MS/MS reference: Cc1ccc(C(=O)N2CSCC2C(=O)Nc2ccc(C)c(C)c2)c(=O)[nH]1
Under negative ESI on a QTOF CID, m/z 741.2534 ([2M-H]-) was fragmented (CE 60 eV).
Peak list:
small [≤ 5 %]: 151.0508 [C7H7N2O2-]
medium [5–30 %]: 86.0238
large [> 30 %]: 324.1365 [C18H18N3O3-]	189.1034 [C11H13N2O-]
CCS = 261.5
